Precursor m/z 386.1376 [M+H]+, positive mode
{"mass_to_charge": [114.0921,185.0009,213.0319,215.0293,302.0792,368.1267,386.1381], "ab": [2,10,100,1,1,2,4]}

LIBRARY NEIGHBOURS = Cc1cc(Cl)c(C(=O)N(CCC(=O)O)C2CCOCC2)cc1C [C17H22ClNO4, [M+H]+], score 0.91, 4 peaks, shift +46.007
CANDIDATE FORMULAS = C17H24FN3O2S2 (+2.4 ppm), C18H24ClNO6 (+2.9 ppm), C11H18F3N7O5 (-4.7 ppm); 118 CHNOPSFCl formulas within 10 ppm
FORMULA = C18H24ClNO6
PRECURSOR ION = C18H25ClNO6+
SMILES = CCOc1c(Cl)cc(C(=O)N(CCC(=O)O)C2CCOCC2)cc1OC
INSTRUMENT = Bruker timsTOF Pro 2
COLLISION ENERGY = 20 eV
CCS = 189.5
